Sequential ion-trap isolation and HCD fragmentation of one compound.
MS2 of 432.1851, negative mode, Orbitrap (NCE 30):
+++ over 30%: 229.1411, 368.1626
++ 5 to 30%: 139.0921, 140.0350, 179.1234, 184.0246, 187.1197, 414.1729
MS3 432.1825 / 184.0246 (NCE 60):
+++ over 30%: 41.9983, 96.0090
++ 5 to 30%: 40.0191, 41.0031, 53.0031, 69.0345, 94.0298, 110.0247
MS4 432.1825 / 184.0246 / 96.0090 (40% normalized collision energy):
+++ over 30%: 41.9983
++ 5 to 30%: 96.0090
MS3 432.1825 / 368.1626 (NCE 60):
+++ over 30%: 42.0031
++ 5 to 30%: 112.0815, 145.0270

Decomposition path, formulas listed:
C15H26N7O8-, minus C8H20N6O3 gives C7H6NO5-, minus C3H4O3 gives C4H2NO2-
Q: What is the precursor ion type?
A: [M-H]-
Q: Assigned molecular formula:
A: C15H27N7O8
Q: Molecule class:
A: Organic acids and derivatives > Carboxylic acids and derivatives > Amino acids, peptides, and analogues
Q: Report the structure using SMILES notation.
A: NC(N)=NCCCC(N)C(=O)NCC(=O)NC(CC(=O)O)C(=O)NC(CO)C(=O)O
Q: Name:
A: Arg-gly-asp-ser
